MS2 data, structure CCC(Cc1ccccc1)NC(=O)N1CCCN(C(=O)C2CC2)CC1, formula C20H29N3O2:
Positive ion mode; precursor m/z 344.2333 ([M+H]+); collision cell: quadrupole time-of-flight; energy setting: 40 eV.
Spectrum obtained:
major [>30%]	101.1079 [C5H13N2+] 126.0918 [C7H12NO+] 169.1340 [C9H17N2O+]
moderate [5-30%]	84.0813 [C5H10N+] 91.0548 [C7H7+] 98.0608 [C5H8NO+] 127.0881 [C6H11N2O+]
minor [<5%]	69.0344 [C4H5O+] 99.0923 [C5H11N2+] 195.1133 [C10H15N2O2+]
